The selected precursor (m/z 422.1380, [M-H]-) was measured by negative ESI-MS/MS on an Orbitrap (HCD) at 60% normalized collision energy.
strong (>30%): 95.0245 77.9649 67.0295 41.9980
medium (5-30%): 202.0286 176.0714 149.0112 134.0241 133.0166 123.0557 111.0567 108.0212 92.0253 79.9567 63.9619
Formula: C19H25N3O6S
Smiles: CCCOc1ccc(C(=O)NS(=O)(=O)c2cnn3c2OCCC3)c(OCCC)c1
